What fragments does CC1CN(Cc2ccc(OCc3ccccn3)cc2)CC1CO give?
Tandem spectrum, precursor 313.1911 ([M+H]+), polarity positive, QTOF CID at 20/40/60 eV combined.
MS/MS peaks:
(65.039; 6)
(92.050; 82)
(117.058; 2)
(170.097; 3)
(198.092; 100)
(313.191; 8)
